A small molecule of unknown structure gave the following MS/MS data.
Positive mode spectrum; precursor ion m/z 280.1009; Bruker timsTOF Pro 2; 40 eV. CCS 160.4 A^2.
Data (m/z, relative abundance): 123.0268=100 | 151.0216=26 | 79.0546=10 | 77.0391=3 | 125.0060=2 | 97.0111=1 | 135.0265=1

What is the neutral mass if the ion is [M+H]+? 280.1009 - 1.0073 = 279.0936 Da.
Accurate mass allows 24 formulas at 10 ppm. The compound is C14H17NO3S (+2.5 ppm, 7 rings plus double bonds).
Assign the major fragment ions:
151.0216 C8H7OS+, loss of C6H11NO2
123.0268 C7H7S+, loss of C7H11NO3
79.0546 C6H7+, loss of C8H11NO3S
77.0391 C6H5+, loss of C8H13NO3S
Pieces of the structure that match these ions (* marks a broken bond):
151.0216 *C(=O)c1sccc1C1CC1
123.0268 *c1sccc1C1CC1
The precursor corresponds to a C14H17NO3S species with structure CC1(C(=O)O)CCN(C(=O)c2sccc2C2CC2)C1.
